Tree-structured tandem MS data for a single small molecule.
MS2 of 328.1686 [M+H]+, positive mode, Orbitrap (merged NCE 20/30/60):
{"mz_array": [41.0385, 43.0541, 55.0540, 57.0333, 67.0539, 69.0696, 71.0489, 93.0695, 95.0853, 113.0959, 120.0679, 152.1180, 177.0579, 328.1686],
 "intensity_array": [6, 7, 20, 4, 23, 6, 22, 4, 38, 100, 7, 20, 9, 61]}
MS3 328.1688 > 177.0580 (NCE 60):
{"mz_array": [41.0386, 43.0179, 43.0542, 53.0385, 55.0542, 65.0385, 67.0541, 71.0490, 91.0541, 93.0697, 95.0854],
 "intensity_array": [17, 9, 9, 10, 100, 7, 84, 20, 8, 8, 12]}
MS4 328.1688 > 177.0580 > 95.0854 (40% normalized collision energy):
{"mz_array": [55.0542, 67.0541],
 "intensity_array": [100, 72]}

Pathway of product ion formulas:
C15H26N3O3S+ -(C8H13N3)-> C7H13O3S+ -(H2O3S)-> C7H11+
Write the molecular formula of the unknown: C15H25N3O3S
SMILES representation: O=S(=O)(CCC1CCCOC1)N1CCCC(c2ccn[nH]2)C1
So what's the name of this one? 1-[2-(oxan-3-yl)ethanesulfonyl]-3-(1H-pyrazol-5-yl)piperidine
